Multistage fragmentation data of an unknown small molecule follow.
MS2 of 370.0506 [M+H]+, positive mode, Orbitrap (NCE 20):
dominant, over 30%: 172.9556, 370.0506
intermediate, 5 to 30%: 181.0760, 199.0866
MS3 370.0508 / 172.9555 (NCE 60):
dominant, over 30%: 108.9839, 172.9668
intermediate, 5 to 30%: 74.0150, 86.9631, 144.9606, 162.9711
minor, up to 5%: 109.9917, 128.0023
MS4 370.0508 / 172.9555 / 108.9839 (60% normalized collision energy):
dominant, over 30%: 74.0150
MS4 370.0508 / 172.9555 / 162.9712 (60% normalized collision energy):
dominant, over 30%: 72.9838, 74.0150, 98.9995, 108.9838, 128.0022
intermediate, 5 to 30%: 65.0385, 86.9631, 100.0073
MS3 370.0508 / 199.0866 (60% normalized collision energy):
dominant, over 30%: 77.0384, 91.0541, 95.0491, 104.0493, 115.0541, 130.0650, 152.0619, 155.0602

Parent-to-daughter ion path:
C19H14Cl2N3O+, minus C12H11N3 gives C7H3Cl2O+, minus CHClO gives C6H2Cl+
Formula: C19H13Cl2N3O
Smiles: O=C(NN=C(c1ccccc1)c1cccnc1)c1ccc(Cl)cc1Cl
